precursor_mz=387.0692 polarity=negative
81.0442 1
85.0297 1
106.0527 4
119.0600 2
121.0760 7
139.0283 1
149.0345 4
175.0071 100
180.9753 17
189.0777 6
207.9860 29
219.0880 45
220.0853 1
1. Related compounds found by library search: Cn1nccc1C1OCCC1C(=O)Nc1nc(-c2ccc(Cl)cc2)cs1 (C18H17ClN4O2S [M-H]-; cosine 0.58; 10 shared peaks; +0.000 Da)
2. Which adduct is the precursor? [M-H]-
3. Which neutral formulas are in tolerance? C18H17ClN4O2S (+1.0 ppm), C23H14ClFN2O (-3.6 ppm), C11H18ClFN4O8 (-8.4 ppm); 198 CHNOPSFCl formulas within 10 ppm
4. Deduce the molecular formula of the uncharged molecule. C18H17ClN4O2S
5. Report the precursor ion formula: C18H16ClN4O2S-
6. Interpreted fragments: 149.0345 C7H5N2O2-, 121.0760 C7H9N2-, 106.0527 C6H6N2-
7. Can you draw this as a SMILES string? c1(-c2ccc(Cl)cc2)cnc(NC(=O)C2CCOC2c2ccnn2C)s1
8. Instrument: Bruker timsTOF Pro 2
9. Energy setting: 60 eV
10. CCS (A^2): 207.2
